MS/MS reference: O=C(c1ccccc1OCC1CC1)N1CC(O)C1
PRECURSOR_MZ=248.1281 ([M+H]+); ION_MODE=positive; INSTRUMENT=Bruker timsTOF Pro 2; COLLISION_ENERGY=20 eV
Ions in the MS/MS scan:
121.0289	12
133.0292	2
147.0807	4
175.0759	9
194.0816	100
206.0813	3
248.1285	8
